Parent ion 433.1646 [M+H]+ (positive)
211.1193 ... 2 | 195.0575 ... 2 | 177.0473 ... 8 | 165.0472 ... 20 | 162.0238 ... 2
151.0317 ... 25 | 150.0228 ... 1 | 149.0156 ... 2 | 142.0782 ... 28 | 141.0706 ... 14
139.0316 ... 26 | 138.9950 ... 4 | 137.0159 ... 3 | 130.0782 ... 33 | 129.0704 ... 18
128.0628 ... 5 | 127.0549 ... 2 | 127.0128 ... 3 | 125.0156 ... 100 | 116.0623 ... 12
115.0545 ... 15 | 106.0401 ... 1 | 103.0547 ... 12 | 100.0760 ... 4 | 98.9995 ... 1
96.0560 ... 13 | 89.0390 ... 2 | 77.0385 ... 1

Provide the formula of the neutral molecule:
C21H25ClN4O4
Which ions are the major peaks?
165.0472 C10H10Cl+; 151.0317 C9H8Cl+; 142.0782 C11H10+; 139.0316 C8H8Cl+; 130.0782 C10H10+; 129.0704 C10H9+; 125.0156 C7H6Cl+; 115.0545 C9H7+
Name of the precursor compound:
4-(2-chlorophenyl)-N-{1-[2-(morpholin-4-yl)-2-oxoethyl]-1H-pyrazol-3-yl}oxane-4-carboxamide
Structure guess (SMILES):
O=C(Cn1ccc(NC(=O)C2(c3ccccc3Cl)CCOCC2)n1)N1CCOCC1
Instrument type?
Bruker timsTOF Pro 2
Energy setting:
60 eV
CCS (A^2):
207.9
